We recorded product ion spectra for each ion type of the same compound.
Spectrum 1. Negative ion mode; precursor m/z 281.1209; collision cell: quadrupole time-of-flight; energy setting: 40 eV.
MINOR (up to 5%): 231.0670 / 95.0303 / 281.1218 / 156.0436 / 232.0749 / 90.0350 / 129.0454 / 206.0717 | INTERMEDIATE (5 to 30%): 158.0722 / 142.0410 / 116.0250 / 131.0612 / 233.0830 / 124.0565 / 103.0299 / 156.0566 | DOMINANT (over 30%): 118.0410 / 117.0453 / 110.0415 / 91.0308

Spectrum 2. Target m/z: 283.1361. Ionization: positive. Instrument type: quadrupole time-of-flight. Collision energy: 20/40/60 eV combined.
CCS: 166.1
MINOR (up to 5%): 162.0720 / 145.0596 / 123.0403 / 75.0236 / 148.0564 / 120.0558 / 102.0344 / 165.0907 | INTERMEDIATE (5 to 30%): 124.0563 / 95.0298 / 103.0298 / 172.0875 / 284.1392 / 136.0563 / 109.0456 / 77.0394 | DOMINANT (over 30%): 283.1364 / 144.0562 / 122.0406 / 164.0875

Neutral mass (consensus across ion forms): 282.1282 from 281.1209 as [M-H]-, 282.1288 from 283.1361 as [M+H]+
FORMULA	C16H15FN4
FRAGMENTS	from the [M+H]+ precursor, 164.0875 C10H11FN+, 144.0562 C8H6N3+, 124.0563 C7H7FN+, 122.0406 C7H5FN+, 95.0298 C6H4F+
SMILES	N#Cc1ccc(NC2CCN(c3ccccc3F)C2)nc1
